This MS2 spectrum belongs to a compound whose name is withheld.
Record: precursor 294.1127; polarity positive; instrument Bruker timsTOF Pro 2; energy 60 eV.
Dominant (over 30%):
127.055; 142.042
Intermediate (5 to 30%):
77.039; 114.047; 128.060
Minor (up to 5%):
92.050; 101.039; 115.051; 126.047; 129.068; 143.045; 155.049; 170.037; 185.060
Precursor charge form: [M+H]+. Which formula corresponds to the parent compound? C18H15NO3. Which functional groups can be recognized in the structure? ester; methoxy; benzene ring; pyridine. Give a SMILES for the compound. COc1cc2ccccc2cc1C(=O)OCc1ccccn1. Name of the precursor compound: (pyridin-2-yl)methyl 3-methoxynaphthalene-2-carboxylate.
